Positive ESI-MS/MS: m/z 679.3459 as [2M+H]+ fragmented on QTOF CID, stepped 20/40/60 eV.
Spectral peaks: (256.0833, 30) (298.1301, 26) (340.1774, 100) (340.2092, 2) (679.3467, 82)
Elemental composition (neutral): C18H21N5O2
Connectivity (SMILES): CCCn1nccc1C=Cc1cc(C(=O)O)c2cnn(C(C)C)c2n1
Name: 1-(propan-2-yl)-6-[2-(1-propyl-1H-pyrazol-5-yl)ethenyl]-1H-pyrazolo[3,4-b]pyridine-4-carboxylic acid
